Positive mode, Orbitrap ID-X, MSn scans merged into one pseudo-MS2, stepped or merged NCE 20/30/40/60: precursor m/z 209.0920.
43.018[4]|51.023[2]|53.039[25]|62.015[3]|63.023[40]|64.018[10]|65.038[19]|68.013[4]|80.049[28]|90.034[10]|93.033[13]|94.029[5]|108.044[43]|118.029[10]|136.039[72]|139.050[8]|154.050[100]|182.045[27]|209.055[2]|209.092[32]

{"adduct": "[M+H]+", "formula": "C10H12N2O3", "fragments": "136.039 C7H6NO2+; 118.029 C7H4NO+; 108.044 C6H6NO+; 94.029 C5H4NO+; 90.034 C6H4N+; 80.049 C5H6N+; 43.018 C2H3O+", "groups": "carboxylic acid, amide, pyridine", "smiles": "OC(=O)c1ccc(C(=O)N(C)C)nc1C"}
